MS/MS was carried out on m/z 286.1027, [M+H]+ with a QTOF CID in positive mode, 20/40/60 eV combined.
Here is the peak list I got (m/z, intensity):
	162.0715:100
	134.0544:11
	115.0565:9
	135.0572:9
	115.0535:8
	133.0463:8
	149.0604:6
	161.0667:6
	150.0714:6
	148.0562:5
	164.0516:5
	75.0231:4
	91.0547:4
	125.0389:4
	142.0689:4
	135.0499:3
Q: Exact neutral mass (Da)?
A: 285.0947
Q: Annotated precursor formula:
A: C12H17FN3O2S+
Q: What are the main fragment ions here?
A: 162.0715 C10H9FN+; 150.0714 C9H9FN+; 148.0562 C9H7FN+; 133.0463 C9H6F+; 125.0389 C10H5+; 115.0535 C9H7+
Q: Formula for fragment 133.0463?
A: C9H6F+
Q: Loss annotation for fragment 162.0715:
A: C2H8N2O2S
Q: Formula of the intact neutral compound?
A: C12H16FN3O2S
Q: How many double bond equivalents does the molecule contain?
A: 6
Q: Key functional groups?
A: sulfonamide; benzene ring; indole; aryl fluoride
Q: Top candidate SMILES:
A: CN(C)S(=O)(=O)NCCc1c[nH]c2cc(F)ccc12
